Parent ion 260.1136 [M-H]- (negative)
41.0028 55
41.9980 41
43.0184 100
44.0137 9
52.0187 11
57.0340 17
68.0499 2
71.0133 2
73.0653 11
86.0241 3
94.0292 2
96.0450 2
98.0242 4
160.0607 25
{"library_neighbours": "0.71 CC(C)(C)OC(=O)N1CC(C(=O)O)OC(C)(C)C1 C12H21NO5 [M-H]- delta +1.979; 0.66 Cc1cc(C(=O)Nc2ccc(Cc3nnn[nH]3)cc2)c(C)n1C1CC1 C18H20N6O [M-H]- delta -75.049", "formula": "C11H19NO6", "fragments": "43.0184 C2H3O-; 41.9980 CNO-; 41.0028 C2HO-", "diagnostic_ions": "41.9980 = cyanate", "smiles": "CC(C)(C)OC(=O)N1CC(CO)OC(C(=O)O)C1", "instrument": "Orbitrap ID-X", "collision_energy": "NCE 60"}
